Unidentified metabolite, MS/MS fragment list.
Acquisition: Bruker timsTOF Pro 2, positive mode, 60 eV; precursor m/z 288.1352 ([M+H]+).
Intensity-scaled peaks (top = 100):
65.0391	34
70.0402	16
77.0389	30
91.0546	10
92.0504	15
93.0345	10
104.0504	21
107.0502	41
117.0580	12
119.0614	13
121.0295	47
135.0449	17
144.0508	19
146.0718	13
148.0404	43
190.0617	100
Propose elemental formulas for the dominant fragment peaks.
190.0617 C9H8N3O2+; 146.0718 C8H8N3+; 135.0449 C8H7O2+; 121.0295 C7H5O2+; 107.0502 C7H7O+; 77.0389 C6H5+; 70.0402 C2H4N3+; 65.0391 C5H5+
Neutral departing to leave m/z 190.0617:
C6H10O
Which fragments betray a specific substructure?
77.0389 = phenyl
Formula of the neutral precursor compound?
C15H17N3O3
Identify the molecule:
(2-methyloxolan-2-yl)methyl 4-(4H-1,2,4-triazol-4-yl)benzoate
Best-matching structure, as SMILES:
CC1(COC(=O)c2ccc(-n3cnnc3)cc2)CCCO1
